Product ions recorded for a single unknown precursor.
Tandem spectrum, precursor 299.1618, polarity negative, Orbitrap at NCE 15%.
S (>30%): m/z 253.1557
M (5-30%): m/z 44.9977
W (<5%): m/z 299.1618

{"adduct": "[M+HCOO]-", "formula": "C13H22N2O3", "smiles": "CC1CCCC(O)(CNC(=O)C2CCC(=O)N2)C1"}
